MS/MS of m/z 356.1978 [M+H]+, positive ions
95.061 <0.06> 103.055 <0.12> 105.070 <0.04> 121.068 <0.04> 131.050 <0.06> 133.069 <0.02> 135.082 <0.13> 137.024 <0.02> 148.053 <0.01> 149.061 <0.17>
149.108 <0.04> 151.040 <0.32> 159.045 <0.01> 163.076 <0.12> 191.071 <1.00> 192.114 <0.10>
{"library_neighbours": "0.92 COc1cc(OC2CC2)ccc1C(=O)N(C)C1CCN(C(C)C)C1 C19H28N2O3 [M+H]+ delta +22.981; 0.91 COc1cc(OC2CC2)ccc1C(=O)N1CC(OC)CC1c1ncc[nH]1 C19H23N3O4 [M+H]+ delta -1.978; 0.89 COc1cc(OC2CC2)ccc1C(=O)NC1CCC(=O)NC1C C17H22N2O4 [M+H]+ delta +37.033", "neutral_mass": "355.1896", "candidate_formulas": "C20H25N3O3 (+2.6 ppm), C15H25F4N3O2 (+6.3 ppm), C10H29N9OS2 (-8.8 ppm); 42 CHNOPSFCl formulas within 10 ppm", "formula": "C20H25N3O3", "fragments": "192.114 C10H14N3O+, 191.071 C11H11O3+, 163.076 C10H11O2+, 151.040 C8H7O3+, 149.061 C9H9O2+, 135.082 C9H11O+, 131.050 C9H7O+, 103.055 C8H7+", "smiles": "COc1cc(OC2CC2)ccc1C(=O)N1CCC(Cc2cnn(C)c2)C1", "instrument": "Bruker timsTOF Pro 2", "collision_energy": "40 eV", "ccs": "185.9"}
